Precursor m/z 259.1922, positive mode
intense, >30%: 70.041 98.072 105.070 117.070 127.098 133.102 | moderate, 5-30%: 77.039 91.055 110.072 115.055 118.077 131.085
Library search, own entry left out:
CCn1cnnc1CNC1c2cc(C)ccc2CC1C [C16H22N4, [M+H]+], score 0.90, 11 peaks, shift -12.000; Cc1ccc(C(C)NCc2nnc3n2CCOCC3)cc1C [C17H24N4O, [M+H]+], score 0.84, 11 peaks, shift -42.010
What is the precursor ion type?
[M+H]+
Predicted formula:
C15H22N4
For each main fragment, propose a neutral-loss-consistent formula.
133.102 C10H13+; 127.098 C5H11N4+; 105.070 C8H9+; 98.072 C4H8N3+; 70.041 C2H4N3+
Substructure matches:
secondary amine; benzene ring
Annotated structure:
CCn1cnnc1CNC(C)c1ccc(C)c(C)c1
Which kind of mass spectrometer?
Bruker timsTOF Pro 2
Collision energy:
stepped 20/40/60 eV
CCS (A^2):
236.4
